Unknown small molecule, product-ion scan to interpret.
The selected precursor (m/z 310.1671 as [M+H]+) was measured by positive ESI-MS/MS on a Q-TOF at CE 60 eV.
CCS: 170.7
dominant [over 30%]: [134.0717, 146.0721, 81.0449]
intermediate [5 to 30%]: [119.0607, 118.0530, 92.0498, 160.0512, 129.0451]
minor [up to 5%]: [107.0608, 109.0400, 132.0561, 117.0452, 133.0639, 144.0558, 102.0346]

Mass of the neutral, [M+H]+ basis: 310.1671 - 1.0073 = 309.1598 Da
21 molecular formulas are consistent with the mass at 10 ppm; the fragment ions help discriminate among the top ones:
C14H20FN5O2 -0.9 ppm, 100%
C15H24N3O2P -2.6 ppm, 100%
C17H19N5O +2.8 ppm, 100%
C14H23N5OS -8.1 ppm, 100%
Tie-break: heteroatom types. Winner C17H19N5O (+2.8 ppm, RDBE 11); runner-up C14H20FN5O2 needs more element kinds.
Assign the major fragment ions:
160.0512 C8H6N3O+, loss of C9H14N2
146.0721 C8H8N3+, loss of C9H12N2O
134.0717 C7H8N3+, loss of C10H12N2O
129.0451 C8H5N2+, loss of C9H15N3O
119.0607 C7H7N2+, loss of C10H13N3O
118.0530 C7H6N2+, loss of C10H14N3O
109.0400 C5H5N2O+, loss of C12H15N3
81.0449 C4H5N2+, loss of C13H15N3O
What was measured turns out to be O=C(Cn1cccn1)Nc1nc2ccccc2n1C1CCCC1, i.e. C17H19N5O.
